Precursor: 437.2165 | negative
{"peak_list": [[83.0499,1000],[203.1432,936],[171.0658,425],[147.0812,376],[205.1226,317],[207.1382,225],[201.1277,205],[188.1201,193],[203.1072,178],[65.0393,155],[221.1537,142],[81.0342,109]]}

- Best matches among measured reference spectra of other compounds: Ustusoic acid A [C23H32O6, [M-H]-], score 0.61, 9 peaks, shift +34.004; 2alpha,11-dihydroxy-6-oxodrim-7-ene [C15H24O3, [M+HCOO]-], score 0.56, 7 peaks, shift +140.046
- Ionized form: [M-H]-
- what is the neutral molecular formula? C23H34O8
- For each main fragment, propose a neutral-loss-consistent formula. 203.1432 C14H19O-; 171.0658 C8H11O4-; 83.0499 C5H7O-
- Putative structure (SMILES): CC(O)C(O)C=CC=CC(=O)OC1C=C(C(=O)O)C(O)(CO)C2(C)CCCC(C)(C)C12
- MS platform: Orbitrap ID-X
- Energy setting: 60% (normalized)
